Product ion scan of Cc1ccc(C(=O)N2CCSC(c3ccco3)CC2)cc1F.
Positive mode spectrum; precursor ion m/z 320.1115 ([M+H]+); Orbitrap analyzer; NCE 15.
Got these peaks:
Mass | Relative
:-: | :-:
107.049 | 100
226.070 | 85
137.040 | 47
320.112 | 16
79.054 | 3
